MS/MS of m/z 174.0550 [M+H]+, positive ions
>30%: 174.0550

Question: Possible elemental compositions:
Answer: C10H7NO2 (+0.3 ppm)
Question: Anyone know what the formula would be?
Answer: C10H7NO2
Question: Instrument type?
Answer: Orbitrap ID-X
Question: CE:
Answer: NCE 20%
